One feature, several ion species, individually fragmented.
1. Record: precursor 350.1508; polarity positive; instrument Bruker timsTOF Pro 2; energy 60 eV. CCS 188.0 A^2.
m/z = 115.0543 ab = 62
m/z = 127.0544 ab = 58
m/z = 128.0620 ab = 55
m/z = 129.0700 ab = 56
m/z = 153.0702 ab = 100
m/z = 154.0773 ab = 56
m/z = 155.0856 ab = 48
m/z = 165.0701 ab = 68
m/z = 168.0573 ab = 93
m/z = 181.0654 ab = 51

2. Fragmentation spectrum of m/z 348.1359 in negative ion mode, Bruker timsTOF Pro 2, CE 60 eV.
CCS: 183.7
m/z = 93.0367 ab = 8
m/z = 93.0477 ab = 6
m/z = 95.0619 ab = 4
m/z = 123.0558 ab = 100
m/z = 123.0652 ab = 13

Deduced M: 349.1435 from 350.1508 as [M+H]+, 349.1432 from 348.1359 as [M-H]-.
Question: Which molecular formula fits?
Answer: C20H19N3O3
Question: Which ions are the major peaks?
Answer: from the [M-H]- precursor, 123.0558 C6H7N2O-, 95.0619 C5H7N2-, 93.0477 C5H5N2-
Question: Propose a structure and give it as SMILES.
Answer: Cc1n[nH]c(=O)c(C(=O)NCc2cccc(Oc3ccccc3)c2)c1C
